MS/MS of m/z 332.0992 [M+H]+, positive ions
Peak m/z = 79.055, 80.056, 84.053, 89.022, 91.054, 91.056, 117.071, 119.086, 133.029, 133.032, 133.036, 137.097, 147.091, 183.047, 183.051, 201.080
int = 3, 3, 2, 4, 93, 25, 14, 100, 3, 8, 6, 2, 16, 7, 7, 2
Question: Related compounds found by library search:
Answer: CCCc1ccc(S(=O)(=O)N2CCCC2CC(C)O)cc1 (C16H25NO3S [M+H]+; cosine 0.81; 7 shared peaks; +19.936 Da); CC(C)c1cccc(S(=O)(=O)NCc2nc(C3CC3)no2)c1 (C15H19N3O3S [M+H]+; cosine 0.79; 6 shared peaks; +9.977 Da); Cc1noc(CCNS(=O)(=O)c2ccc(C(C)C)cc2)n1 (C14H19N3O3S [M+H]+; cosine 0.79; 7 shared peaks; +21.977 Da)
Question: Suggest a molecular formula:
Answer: C14H21NO4S2
Question: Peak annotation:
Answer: 133.032 C5H9O2S+, 119.086 C9H11+, 117.071 C9H9+, 91.056 C4H11S+, 91.054 C7H7+
Question: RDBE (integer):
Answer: 5
Question: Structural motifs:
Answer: sulfone, sulfonamide, benzene ring
Question: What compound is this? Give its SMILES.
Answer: CCCc1ccc(S(=O)(=O)NC2(C)CCS(=O)(=O)C2)cc1
Question: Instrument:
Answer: Bruker timsTOF Pro 2
Question: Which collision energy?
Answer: 40 eV
Question: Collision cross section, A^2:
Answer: 173.7
